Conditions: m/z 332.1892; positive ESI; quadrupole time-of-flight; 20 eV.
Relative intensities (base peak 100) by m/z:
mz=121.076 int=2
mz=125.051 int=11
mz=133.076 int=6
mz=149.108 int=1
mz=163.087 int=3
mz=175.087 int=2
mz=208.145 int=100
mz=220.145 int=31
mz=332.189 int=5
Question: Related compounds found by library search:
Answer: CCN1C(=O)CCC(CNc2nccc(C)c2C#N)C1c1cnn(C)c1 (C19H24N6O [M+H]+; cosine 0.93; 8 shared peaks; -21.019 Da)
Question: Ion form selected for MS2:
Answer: [M+H]+
Question: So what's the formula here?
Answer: C17H22FN5O
Question: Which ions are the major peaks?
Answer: 220.145 C12H18N3O+, 208.145 C11H18N3O+, 133.076 C8H9N2+, 125.051 C6H6FN2+
Question: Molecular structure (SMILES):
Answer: c1(NCC2CCC(=O)N(CC)C2c2cnn(C)c2)ncccc1F
